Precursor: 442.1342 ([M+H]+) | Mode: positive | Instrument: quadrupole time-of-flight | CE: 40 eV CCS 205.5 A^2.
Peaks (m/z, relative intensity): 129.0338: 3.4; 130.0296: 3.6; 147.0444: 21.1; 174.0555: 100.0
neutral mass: 441.1259
precursor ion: C24H20N5O2S+
fragments: 174.0555 C10H8NO2+, 130.0296 C8H4NO+, 129.0338 C9H5O+
formula: C24H19N5O2S
rdbe: 18
groups: imide, thioether, benzene ring, pyridine
smiles: Cc1ccccc1-n1c(SCCN2C(=O)c3ccccc3C2=O)nnc1-c1cccnc1
